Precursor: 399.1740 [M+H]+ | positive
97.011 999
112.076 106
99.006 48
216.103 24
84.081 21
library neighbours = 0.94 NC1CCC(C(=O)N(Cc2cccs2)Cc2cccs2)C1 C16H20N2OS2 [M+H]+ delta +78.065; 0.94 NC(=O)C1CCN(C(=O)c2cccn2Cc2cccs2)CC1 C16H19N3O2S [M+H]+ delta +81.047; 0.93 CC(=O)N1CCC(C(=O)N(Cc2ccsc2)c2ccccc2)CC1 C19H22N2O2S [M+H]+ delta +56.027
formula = C22H26N2O3S
name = 1-cyclopropanecarbonyl-N-(4-methoxyphenyl)-N-[(thiophen-2-yl)methyl]piperidine-4-carboxamide
smiles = COc1ccc(N(Cc2cccs2)C(=O)C2CCN(C(=O)C3CC3)CC2)cc1
instrument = Bruker timsTOF Pro 2
collision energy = 40 eV
ccs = 194.4
